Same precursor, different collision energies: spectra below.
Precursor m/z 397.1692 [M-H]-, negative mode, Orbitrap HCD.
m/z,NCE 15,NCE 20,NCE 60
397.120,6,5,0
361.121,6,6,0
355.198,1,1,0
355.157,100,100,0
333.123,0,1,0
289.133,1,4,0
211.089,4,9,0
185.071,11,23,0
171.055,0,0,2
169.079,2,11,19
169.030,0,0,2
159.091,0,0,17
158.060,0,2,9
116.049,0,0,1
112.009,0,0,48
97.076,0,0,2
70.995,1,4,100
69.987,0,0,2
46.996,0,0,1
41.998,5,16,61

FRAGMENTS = 355.157 C19H23N4OS-, 185.071 C11H9N2O-, 169.079 C8H13N2S-, 159.091 C10H11N2-, 112.009 C4H4N2S-, 41.998 CNO-
FORMULA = C21H26N4O2S
SMILES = CC(=O)N(CC(C)C)c1nc(C)c(C(=O)NCCc2c[nH]c3ccccc23)s1
